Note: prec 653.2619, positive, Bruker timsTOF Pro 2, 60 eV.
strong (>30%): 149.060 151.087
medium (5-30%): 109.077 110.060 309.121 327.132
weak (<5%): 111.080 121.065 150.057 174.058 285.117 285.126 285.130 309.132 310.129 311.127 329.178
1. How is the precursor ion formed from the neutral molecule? [2M+H]+
2. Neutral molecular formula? C18H18N2O4
3. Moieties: amide, benzene ring
4. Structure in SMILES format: CC(=O)Nc1cccc(NC(=O)Cc2ccc3c(c2)OCCO3)c1
5. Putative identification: 2-(2,3-dihydro-1,4-benzodioxin-6-yl)-N-(3-acetamidophenyl)acetamide
